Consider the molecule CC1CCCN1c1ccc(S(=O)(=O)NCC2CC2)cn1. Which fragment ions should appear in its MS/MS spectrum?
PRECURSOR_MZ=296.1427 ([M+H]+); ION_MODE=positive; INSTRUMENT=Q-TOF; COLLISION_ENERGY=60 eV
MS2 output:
#Mass, RA, assignment
186.034, 1000, 
106.053, 932, C6H6N2+
78.035, 286, C5H4N+
105.046, 257, C6H5N2+
93.046, 168, C5H5N2+
157.007, 160, C5H5N2O2S+
94.054, 140, C5H6N2+
119.061, 120, C7H7N2+
174.034, 111, 
162.116, 95, C10H14N2+
120.069, 80, C7H8N2+
123.056, 65, 
